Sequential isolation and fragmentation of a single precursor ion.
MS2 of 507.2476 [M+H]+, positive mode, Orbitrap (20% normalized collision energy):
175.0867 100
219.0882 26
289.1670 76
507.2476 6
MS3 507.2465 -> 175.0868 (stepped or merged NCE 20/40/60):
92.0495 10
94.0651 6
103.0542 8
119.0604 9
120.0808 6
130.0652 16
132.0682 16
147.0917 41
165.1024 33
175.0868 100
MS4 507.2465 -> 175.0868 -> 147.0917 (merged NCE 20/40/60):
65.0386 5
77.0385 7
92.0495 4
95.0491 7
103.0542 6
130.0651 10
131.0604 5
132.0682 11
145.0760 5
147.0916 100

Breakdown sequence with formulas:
C25H31N8O4+ -(C15H20N6O3)-> C10H11N2O+ -(CO)-> C9H11N2+
Neutral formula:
C25H30N8O4
Compound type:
Naphthyridines
Substance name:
Roblitinib
Suggested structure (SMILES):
COCCNc1cc(NC(=O)N2CCCc3cc(CN4CCN(C)CC4=O)c(C=O)nc32)ncc1C#N
